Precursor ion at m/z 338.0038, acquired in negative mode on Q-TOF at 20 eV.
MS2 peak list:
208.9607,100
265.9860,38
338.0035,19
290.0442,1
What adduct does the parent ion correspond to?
[M-H]-
Exact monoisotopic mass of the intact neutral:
339.0106
Molecular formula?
C14H14BrNO4
Major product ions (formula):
208.9607 C9H6BrO-
Single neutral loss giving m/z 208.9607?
C5H7NO3
Q: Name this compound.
3-[1-(7-bromo-5-methyl-1-benzofuran-2-yl)-N-methylformamido]propanoic acid
SMILES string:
Cc1cc(Br)c2oc(C(=O)N(C)CCC(=O)O)cc2c1
